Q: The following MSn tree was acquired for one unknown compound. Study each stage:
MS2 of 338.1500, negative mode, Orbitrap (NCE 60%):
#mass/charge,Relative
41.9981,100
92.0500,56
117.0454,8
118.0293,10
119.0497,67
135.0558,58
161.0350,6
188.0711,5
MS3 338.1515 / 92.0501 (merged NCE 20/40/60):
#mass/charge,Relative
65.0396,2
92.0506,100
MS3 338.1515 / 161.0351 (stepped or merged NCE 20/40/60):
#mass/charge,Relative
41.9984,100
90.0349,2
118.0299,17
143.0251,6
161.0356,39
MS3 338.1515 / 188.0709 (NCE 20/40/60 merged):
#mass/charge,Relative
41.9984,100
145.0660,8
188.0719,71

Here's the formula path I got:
C19H20N3O3-, minus C13H14N2O3 gives C6H6N-
C19H20N3O3-, minus C11H15NO gives C8H5N2O2-
C19H20N3O3-, minus C8H10N2O gives C11H10NO2-
Adduct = [M-H]-
Formula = C19H21N3O3
Smiles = COc1ccc(C2CCN(C(=O)Nc3ccc(C(N)=O)cc3)C2)cc1
